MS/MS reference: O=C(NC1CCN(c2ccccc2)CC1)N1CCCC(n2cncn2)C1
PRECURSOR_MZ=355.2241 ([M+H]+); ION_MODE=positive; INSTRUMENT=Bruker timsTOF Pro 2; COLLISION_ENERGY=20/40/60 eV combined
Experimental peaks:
big peaks, over 30%: 203.118 [C12H15N2O+] 160.112 [C11H14N+] 153.114 [C7H13N4+]
mid-size peaks, 5 to 30%: 84.081 [C5H10N+] 132.081 [C9H10N+] 158.097 [C11H12N+] 355.225 [C19H27N6O+] 106.066 [C7H8N+] 104.050 [C7H6N+]
small peaks, up to 5%: 118.066 [C8H8N+] 77.039 [C6H5+]
CCS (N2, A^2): 184.3
